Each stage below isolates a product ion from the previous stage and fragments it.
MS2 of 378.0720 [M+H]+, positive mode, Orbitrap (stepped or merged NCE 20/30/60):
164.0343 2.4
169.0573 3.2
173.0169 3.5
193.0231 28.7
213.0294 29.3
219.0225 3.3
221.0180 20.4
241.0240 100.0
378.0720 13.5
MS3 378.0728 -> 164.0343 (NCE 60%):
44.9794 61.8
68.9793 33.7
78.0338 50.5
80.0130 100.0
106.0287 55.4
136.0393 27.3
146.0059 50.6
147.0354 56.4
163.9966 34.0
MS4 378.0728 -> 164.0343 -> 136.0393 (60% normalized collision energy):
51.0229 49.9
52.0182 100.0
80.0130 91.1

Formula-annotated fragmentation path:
C17H14F2N3O3S+ -(C9H8F2N2S)-> C8H6NO3+ -(CO)-> C7H6NO2+
Neutral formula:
C17H13F2N3O3S
Identify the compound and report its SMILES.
O=C(Nc1ccc2c(c1)OCO2)c1sc2nc(C(F)F)cc(C)c2c1N
